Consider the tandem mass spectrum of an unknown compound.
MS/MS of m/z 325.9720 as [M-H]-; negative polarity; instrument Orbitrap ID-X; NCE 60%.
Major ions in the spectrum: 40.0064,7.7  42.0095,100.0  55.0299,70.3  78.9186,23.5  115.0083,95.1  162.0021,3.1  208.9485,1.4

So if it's [M-H]-, the molecule itself is 325.9720 + 1.0073 = 326.9793 Da.
The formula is C10H10BrN5OS (+1.0 ppm, RDBE 8).
Observed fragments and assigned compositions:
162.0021 C8H4NOS-, loss of C2H5BrN4
115.0083 C2H3N4S-, loss of C8H6BrNO
78.9186 Br-, loss of C10H9N5OS; bromide
Q: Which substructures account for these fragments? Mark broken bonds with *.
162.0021 *SCC(=O)Nc1cccc(*)c1
115.0083 *Sc1nnnn1C
We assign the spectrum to N-(3-bromophenyl)-2-[(1-methyl-1H-tetraazol-5-yl)sulfanyl]acetamide, formula C10H10BrN5OS, SMILES Cn1nnnc1SCC(=O)Nc1cccc(Br)c1.
